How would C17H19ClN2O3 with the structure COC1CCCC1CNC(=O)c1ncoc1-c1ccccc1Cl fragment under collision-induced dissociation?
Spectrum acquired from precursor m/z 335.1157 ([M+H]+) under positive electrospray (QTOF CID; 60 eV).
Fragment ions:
abundant (> 30 %): 138.9953 / 150.0113 [C8H5ClN+] | less abundant (5–30 %): 111.0002 [C6H4Cl+] / 123.0001 / 143.0369 / 178.0057 [C9H5ClNO+] / 206.0009 [C10H5ClNO2+] | low abundance (≤ 5 %): 79.0545 [C6H7+] / 81.0701 [C6H9+] / 114.0342 [C8H4N+] / 115.0423 [C8H5N+]
